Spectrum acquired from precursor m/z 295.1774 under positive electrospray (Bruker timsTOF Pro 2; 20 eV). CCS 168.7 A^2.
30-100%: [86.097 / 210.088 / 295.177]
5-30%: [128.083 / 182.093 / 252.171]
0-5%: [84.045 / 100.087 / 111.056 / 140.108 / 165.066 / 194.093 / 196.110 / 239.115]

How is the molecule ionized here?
[M+H]+
Molecular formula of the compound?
C14H22N4O3
What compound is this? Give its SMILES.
CC(C)CN1CC(C(=O)NCC(C)c2ncon2)CC1=O
